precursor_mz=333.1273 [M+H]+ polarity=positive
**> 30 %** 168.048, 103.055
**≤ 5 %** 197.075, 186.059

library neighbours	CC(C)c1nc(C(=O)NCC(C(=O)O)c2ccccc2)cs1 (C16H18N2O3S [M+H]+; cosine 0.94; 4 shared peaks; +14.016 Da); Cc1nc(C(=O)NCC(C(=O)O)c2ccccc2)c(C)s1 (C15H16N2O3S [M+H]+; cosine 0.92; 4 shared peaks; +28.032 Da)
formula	C17H20N2O3S
smiles	CC(C)(C)c1nc(C(=O)NCC(C(=O)O)c2ccccc2)cs1
instrument	Bruker timsTOF Pro 2
collision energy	40 eV
ccs	179.6
